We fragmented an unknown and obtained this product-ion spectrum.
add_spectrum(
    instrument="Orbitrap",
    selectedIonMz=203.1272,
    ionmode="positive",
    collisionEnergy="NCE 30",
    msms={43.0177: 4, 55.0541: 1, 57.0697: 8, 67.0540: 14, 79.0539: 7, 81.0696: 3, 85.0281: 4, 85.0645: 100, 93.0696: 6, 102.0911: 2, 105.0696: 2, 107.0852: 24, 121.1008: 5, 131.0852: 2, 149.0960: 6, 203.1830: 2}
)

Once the [M+H]+ adduct is accounted for, M = 203.1272 - 1.0073 = 202.1199 Da.
2 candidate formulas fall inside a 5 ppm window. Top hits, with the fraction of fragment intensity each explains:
C10H18O4 -2.9 ppm, 72%
C11H19FS +3.8 ppm, 36%
Evidence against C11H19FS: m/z 85.0645 is matched only by C5H9O+ from C10H18O4.
best_formula=C10H18O4 ppm_error=-2.9 rdbe=2
Explaining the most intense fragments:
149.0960 C10H13O+, loss of H6O3
107.0852 C8H11+, loss of C2H8O4
93.0696 C7H9+, loss of C3H10O4
85.0645 C5H9O+, loss of C5H10O3
79.0539 C6H7+, loss of C4H12O4
67.0540 C5H7+, loss of C5H12O4
57.0697 C4H9+, loss of C6H10O4; butyl cation
Interpreted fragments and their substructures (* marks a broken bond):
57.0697 *CCC(*)C
Solution: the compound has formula C10H18O4 and SMILES CC(O)CCC(O)CC1CCC(=O)O1.
Compound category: Fatty alcohols
